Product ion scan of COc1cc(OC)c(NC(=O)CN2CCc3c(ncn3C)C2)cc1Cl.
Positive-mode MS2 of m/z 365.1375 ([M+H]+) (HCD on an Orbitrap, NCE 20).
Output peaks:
productMz = [109.0760,121.0760,150.1027,200.0474,257.0690,365.1375]
RelativeIntensity = [1.00,0.08,0.24,0.03,0.08,0.15]
label = ["C6H9N2+","C7H9N2+","C8H12N3+","C9H11ClNO2+","C11H14ClN2O3+","C17H22ClN4O3+"]
